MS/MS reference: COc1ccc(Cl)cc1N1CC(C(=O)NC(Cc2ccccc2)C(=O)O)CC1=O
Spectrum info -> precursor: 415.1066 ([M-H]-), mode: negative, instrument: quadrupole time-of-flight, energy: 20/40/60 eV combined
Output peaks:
70.031:3[C3H4NO-] 91.056:3[C7H7-] 98.025:38[C4H4NO2-] 103.056:3[C8H7-] 110.025:6[C5H4NO2-] 123.033:2 140.999:27 147.045:6[C9H7O2-] 156.022:6[C7H7ClNO-] 164.072:12[C9H10NO2-] 184.077:3[C12H10NO-] 202.088:46[C12H12NO2-] 214.088:19[C13H12NO2-] 246.078:6[C13H12NO4-] 258.077:13[C14H12NO4-] 415.108:100[C21H20ClN2O5-]
Collision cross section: 194.5
